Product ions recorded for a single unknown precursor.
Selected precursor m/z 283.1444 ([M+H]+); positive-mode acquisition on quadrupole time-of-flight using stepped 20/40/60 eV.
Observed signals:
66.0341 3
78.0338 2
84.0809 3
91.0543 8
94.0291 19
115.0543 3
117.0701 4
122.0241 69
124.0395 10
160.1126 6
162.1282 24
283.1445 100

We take [M+H]+, so the intact neutral weighs 283.1444 - 1.0073 = 282.1371 Da.
We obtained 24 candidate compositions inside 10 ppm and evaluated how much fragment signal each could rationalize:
C9H20ClFN6O 0.0 ppm, 67%
C17H18N2O2 +1.0 ppm, 100%
C14H19FN2O3 -3.0 ppm, 100%
Candidate C17H18N2O2 preferred (+1.0 ppm, RDBE 10); candidates such as C14H19FN2O3 achieve the same coverage only with more heteroatom kinds.
My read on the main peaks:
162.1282 C11H16N+, loss of C6H3NO2
124.0395 C6H6NO2+, loss of C11H13N
122.0241 C6H4NO2+, loss of C11H15N
94.0291 C5H4NO+, loss of C12H15NO
91.0543 C7H7+, loss of C10H12N2O2; benzyl/tropylium
Conclusion: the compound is O=C(c1ccc(O)nc1)N1CCC(c2ccccc2)CC1, formula C17H18N2O2.
